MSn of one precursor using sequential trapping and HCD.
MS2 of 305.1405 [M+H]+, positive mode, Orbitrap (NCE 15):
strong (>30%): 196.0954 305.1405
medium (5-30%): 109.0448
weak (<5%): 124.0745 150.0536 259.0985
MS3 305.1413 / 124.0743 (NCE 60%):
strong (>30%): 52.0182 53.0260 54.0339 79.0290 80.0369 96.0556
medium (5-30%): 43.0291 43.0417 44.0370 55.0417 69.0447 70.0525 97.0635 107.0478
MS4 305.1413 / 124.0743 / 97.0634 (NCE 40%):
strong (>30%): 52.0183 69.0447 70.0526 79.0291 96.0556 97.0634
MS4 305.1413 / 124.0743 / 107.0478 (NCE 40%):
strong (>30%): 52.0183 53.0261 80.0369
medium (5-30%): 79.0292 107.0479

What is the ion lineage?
C15H18FN4O2+, minus C10H10FO2 gives C5H8N4+, minus CHN gives C4H7N3+
C15H18FN4O2+, minus C10H10FO2 gives C5H8N4+, minus H3N gives C5H5N3+
1. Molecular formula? C15H17FN4O2
2. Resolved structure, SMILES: CCOC(=O)Nc1ccc(NCc2ccc(F)cc2)nc1N
3. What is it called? Flupirtine
